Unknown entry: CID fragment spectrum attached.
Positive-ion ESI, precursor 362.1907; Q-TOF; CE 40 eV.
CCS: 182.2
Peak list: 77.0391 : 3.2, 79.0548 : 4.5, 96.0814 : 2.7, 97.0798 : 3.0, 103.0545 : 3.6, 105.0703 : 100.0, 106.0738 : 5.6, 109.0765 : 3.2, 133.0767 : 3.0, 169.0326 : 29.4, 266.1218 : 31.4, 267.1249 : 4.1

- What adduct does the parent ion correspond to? [M+H]+
- Formula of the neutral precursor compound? C19H27N3O2S
- Write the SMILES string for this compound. Cc1ccc(S(=O)(=O)N2CCC(Cn3nc(C)cc3C)CC2)c(C)c1
